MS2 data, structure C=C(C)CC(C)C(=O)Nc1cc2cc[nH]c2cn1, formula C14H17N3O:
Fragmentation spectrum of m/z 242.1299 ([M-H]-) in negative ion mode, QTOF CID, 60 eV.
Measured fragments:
strong (>30%): 130.042 158.036 129.034 131.049 115.030
medium (5-30%): 132.057 143.061 104.038
weak (<5%): 105.046 116.038
CCS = 157.6
